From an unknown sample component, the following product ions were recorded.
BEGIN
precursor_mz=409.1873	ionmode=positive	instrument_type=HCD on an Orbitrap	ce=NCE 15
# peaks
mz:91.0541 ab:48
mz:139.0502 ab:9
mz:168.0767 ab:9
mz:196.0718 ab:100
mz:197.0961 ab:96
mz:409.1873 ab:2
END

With [M+H]+ as the ion type, we get M = 409.1873 - 1.0073 = 408.1800.
Candidate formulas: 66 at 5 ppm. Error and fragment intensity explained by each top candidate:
C22H24N4O4 +0.7 ppm, 100%
C15H24N10O2S -1.0 ppm, 100%
C12H22F2N10O4 +1.6 ppm, 100%
Equal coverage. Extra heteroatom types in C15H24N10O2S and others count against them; C22H24N4O4 stands (+0.7 ppm, RDBE 13).
Taking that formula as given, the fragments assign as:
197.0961 C14H13O+, loss of C8H12N4O3
196.0718 C8H10N3O3+, loss of C14H15NO
168.0767 C7H10N3O2+, loss of C15H15NO2
139.0502 C6H7N2O2+, loss of C16H18N2O2
91.0541 C7H7+, loss of C15H18N4O4; benzyl/tropylium
Matched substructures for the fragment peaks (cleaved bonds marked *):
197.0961 *Cc1ccc(OCc2ccccc2)cc1
196.0718 *C(=O)CNC(=O)c1cn(C)nc1OC
168.0767 *CNC(=O)c1cn(C)nc1OC
139.0502 *C(=O)c1cn(C)nc1OC
Hence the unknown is COc1nn(C)cc1C(=O)NCC(=O)NCc1ccc(OCc2ccccc2)cc1, corresponding to C22H24N4O4.
